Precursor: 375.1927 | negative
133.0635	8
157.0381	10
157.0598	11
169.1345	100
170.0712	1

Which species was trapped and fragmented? [M+HCOO]-
Which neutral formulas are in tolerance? C19H26N2O3 (+0.5 ppm), C15H30F3O2P (+2.9 ppm), C12H23FN8O2 (+5.1 ppm); 25 CHNOPSFCl formulas within 10 ppm
What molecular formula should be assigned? C19H26N2O3
Top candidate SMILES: O=C(Cc1ccc2c(c1)CCO2)NCCNC(=O)CC1CCCC1
Which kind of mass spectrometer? Bruker timsTOF Pro 2
CE: 60 eV
CCS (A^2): 193.1
